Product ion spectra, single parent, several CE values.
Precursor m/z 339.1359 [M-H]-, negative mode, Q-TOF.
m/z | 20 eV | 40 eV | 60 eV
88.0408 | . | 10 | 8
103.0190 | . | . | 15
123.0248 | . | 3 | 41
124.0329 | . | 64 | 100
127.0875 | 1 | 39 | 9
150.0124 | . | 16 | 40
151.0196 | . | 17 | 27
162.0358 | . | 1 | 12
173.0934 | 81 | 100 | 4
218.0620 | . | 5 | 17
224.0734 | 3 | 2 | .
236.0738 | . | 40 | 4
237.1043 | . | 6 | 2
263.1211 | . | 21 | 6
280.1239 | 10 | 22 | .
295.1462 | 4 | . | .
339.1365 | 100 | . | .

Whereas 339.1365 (C16H20FN2O5-) is the most intense fragment under gentle conditions, 124.0329 (C7H5FO-) prevails under harsh ones.
MS2 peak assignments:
280.1239 C14H17FN2O3-, 263.1211 C14H16FN2O2-, 236.0738 C12H11FNO3-, 218.0620 C12H9FNO2-, 173.0934 C7H13N2O3-, 162.0358 C9H5FNO-, 151.0196 C8H4FO2-, 150.0124 C8H3FO2-
So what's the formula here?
C16H21FN2O5
Tentative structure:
COc1ccc(CC(=O)N2CC(O)C(N(C)CC(=O)O)C2)cc1F
